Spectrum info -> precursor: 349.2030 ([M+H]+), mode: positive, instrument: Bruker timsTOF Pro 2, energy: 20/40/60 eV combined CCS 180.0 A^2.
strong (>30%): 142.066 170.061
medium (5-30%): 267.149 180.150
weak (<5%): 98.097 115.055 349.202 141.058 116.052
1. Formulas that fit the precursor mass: C18H25FN4O2 (-1.2 ppm), C9H27F2N8O2P (-1.6 ppm), C21H24N4O (+2.0 ppm), C17H32O5S (-3.8 ppm); 34 CHNOPSFCl formulas within 10 ppm
2. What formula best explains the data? C21H24N4O
3. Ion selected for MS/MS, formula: C21H25N4O+
4. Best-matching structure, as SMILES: Cc1cnn(CC2CCCCN2C(=O)Cc2cccc3cccnc23)c1
